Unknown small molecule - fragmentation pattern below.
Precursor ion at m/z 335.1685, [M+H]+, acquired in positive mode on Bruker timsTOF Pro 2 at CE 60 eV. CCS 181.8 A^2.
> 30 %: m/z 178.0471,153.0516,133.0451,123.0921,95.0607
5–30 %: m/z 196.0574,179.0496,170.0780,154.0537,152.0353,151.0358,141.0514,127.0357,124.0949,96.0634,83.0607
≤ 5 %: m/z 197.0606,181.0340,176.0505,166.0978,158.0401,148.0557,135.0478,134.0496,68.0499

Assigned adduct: [M+H]+. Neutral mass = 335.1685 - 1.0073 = 334.1612 Da.
We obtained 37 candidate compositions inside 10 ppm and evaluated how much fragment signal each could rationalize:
C12H18N10O2 -0.6 ppm, 71%
C12H26N6OS2 +0.8 ppm, 78%
C17H20F2N4O +2.1 ppm, 92%
C11H22N6O6 +3.4 ppm, 69%
C10H17F3N10 +6.7 ppm, 76%
For C17H20F2N4O, m/z 133.0451 corresponds to C9H6F+; C12H26N6OS2 offers no such fragment.
Of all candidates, C17H20F2N4O explains the product ions best (+2.1 ppm, RDBE 9).
Explained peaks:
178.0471 C10H6F2N+, loss of C7H15N3O
153.0516 C9H7F2+, loss of C8H14N4O
133.0451 C9H6F+, loss of C8H15FN4O
127.0357 C7H5F2+, loss of C10H16N4O
123.0921 C7H11N2+, loss of C10H10F2N2O
95.0607 C5H7N2+, loss of C12H14F2N2O
83.0607 C4H7N2+, loss of C13H14F2N2O
The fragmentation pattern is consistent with Cc1cnn(CCCNC(=O)N2CCc3c(F)cc(F)cc3C2)c1, formula C17H20F2N4O.
